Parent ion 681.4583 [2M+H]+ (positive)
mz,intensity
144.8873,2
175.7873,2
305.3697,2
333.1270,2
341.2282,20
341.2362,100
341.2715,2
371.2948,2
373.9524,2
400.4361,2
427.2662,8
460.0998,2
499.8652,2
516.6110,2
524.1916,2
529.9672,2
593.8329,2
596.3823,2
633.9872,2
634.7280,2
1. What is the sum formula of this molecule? C20H28N4O
2. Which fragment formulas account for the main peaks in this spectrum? 341.2362 C20H29N4O+
3. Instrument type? Bruker timsTOF Pro 2
4. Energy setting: 20 eV
5. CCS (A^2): 252.7
